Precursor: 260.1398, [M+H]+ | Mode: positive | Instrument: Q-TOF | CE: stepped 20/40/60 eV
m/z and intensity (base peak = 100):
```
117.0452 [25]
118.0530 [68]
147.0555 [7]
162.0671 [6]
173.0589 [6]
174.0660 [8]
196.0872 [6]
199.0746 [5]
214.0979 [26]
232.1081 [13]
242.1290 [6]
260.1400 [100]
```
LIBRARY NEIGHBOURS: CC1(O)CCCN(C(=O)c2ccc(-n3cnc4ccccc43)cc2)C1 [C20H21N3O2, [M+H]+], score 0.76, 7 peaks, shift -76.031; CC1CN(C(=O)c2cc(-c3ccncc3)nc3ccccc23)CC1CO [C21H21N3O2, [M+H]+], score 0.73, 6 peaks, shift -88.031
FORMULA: C14H17N3O2
FRAGMENTS: 214.0979 C12H12N3O+; 118.0530 C7H6N2+; 117.0452 C7H5N2+
NAME: N-(2-cyclobutyl-2-hydroxyethyl)imidazo[1,2-a]pyridine-6-carboxamide
SMILES: O=C(NCC(O)C1CCC1)c1ccc2nccn2c1
